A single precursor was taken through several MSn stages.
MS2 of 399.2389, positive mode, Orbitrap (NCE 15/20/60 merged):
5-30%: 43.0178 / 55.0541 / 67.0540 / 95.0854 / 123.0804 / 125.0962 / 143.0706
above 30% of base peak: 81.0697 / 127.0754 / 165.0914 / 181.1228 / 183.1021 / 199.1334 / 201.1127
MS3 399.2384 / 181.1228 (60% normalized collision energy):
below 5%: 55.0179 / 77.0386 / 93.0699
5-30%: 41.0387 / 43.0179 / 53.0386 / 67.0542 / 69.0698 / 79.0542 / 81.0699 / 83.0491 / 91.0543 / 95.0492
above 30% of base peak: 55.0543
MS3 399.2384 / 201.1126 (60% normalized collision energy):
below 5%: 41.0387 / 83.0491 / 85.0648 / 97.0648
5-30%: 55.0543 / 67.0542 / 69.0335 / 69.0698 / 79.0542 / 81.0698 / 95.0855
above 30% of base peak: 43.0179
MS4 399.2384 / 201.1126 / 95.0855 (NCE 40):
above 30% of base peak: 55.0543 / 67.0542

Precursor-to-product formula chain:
C21H35O7+, minus C10H18O5 gives C11H17O2+
C21H35O7+, minus C11H18O3 gives C10H17O4+, minus C3H6O4 gives C7H11+
1. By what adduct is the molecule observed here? [M+H]+
2. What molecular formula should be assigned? C21H34O7
3. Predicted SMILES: CCC(CC1CCC(C(C)C(=O)O)O1)OC(=O)C(C)C1CCC(CC(C)=O)O1
